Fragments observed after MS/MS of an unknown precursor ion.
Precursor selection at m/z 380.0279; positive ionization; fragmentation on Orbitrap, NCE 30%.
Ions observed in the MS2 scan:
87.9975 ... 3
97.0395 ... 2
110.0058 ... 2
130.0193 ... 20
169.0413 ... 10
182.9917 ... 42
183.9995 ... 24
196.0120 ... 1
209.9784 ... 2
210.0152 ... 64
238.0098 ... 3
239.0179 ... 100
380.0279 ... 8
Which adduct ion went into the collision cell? [M+H]+. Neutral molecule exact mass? 379.0216. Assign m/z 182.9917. C6H5N3S2+. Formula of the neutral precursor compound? C16H14ClN3O2S2. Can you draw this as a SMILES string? Cc1cc(Cl)ccc1OC(C)C(=O)Nc1nnc(-c2cccs2)s1.
